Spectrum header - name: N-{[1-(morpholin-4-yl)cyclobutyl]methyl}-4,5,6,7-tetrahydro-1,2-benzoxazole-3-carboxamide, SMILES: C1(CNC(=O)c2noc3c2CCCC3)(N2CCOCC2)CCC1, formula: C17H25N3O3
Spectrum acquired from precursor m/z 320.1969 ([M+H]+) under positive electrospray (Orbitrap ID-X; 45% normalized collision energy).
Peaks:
168.0653,"1000" 88.0754,"883" 167.0813,"575" 84.0805,"559" 122.0597,"483" 188.1068,"396" 205.1334,"366" 67.0539,"359" 233.1285,"247" 154.1223,"179" 150.0547,"134" 124.0754,"130" 320.1967,"128" 205.0973,"119" 82.0649,"113" 187.1229,"113" 126.0910,"99" 100.0754,"85" 177.1021,"84" 94.0648,"83"
